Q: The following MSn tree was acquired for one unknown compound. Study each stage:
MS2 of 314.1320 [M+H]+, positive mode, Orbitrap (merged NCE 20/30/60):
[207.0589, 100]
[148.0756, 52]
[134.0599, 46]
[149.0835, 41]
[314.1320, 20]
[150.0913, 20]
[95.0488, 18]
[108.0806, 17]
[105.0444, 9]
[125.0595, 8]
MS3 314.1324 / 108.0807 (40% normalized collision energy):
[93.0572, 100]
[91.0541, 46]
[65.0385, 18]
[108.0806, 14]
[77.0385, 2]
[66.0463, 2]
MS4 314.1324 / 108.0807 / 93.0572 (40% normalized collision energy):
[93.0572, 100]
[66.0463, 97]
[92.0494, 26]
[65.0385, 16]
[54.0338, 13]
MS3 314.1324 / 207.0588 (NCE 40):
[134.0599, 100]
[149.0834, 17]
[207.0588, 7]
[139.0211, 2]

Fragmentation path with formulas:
C17H20N3OS+, minus C10H10N2OS gives C7H10N+, minus CH3 gives C6H7N+
C17H20N3OS+, minus C7H9N gives C10H11N2OS+
{"formula": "C17H19N3OS", "smiles": "c1(C(C)=NNC(=S)Nc2cccc(C)c2)ccc(OC)cc1", "name": "(2E)-2-[1-(4-methoxyphenyl)ethylidene]-N-(3-methylphenyl)hydrazinecarbothioamide"}
